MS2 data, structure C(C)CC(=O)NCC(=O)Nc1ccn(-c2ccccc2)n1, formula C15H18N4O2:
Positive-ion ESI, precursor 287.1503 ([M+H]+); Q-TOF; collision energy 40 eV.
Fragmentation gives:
71.0492 (3.3) (C4H7O+)
91.0554 (2.0)
104.0509 (2.2)
106.0664 (4.0)
116.0506 (4.0)
118.0651 (6.1)
119.0611 (5.3)
133.0772 (7.7)
143.0612 (6.6) (C9H7N2+)
160.0876 (100.0) (C9H10N3+)
Collision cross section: 170.7
